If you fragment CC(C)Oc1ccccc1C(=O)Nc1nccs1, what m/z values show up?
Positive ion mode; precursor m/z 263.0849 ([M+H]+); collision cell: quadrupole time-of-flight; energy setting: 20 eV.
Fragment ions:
faint [below 5%]:
126.9963
moderate [5-30%]:
263.0854 221.0384 145.0652
intense [above 30% of base peak]:
163.0759 121.0287 101.0171
